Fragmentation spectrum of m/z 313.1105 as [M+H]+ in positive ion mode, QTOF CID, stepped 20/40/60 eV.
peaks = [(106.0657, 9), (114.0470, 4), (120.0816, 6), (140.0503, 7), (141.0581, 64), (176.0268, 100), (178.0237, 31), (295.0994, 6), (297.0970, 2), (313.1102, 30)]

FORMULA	C18H17ClN2O
GROUPS	alcohol, aniline nitrogen, benzene ring, pyridine, aryl chloride
SMILES	OCCc1ccc(NCc2cc(Cl)cc3cccnc23)cc1
